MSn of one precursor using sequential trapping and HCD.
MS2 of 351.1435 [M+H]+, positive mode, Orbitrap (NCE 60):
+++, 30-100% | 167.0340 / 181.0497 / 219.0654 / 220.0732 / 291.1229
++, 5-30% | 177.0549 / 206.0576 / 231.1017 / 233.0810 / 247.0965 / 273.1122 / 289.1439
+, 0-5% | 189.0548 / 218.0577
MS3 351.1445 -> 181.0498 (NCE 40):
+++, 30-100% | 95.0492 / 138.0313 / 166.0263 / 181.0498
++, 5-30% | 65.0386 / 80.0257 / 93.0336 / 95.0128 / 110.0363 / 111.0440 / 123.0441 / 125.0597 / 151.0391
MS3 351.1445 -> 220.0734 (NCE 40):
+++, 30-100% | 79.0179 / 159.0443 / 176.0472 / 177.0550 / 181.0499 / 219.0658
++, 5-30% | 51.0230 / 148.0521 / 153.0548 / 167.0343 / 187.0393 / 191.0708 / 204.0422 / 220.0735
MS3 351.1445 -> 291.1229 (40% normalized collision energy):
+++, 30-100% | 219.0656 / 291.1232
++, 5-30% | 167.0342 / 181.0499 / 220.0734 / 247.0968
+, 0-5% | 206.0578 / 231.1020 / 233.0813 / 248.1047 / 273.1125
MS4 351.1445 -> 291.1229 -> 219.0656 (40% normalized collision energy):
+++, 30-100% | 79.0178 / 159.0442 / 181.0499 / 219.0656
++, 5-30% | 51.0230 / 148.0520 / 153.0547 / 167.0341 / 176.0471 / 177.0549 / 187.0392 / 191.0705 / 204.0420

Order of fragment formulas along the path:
C18H23O7+ -(C6H11O3)-> C12H12O4+
C18H23O7+ -(C2H4O2)-> C16H19O5+ -(C4H8O)-> C12H11O4+
State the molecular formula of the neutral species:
C18H22O7
Which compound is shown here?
7-(5,7-Dimethoxy-4-oxochromen-2-yl)-6-hydroxyheptanoic acid
What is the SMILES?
COc1cc(OC)c2c(=O)cc(CC(O)CCCCC(=O)O)oc2c1
